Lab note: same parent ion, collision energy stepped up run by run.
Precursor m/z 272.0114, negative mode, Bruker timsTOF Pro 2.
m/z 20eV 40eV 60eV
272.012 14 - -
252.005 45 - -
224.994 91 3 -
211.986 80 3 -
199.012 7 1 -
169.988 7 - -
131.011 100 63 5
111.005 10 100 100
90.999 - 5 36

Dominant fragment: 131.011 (C6H2F3-) at low energy, 111.005 (C6HF2-) at high energy.
Q: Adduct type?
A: [M-H]-
Q: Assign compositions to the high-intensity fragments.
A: 252.005 C10H4F2N3OS-; 224.994 C9H3F2N2OS-; 131.011 C6H2F3-; 111.005 C6HF2-; 90.999 C6F-
Q: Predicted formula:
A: C10H6F3N3OS
Q: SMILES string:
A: Cc1nsc(NC(=O)c2c(F)cc(F)cc2F)n1
